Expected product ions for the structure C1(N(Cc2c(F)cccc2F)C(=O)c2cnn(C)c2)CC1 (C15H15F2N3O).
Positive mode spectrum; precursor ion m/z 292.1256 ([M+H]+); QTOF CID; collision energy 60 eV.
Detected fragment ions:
30-100%:
109.040 [C5H5N2O+]
5-30%:
82.028 [C4H4NO+]; 101.020; 127.036 [C7H5F2+]
0-5%:
81.045 [C4H5N2+]; 107.029 [C7H4F+]
CCS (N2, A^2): 159.5
